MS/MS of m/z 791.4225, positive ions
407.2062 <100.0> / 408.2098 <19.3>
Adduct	[2M+Na]+
Formula	C21H28N4O3
Instrument	Bruker timsTOF Pro 2
Collision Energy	60 eV
Ccs	266.3
